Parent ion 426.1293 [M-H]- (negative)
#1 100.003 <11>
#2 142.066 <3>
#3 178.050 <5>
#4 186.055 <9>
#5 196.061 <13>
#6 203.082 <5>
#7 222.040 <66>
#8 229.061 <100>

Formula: C21H21N3O7
Class: Carboxylic acids and derivatives
Groups: carboxylic acid, methoxy, urea, benzene ring, indole
Smiles: COc1cc(NC(=O)NC(Cc2c[nH]c3ccccc23)C(=O)O)c(C(=O)O)cc1OC
Instrument: Orbitrap ID-X
Collision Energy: 20% (normalized)
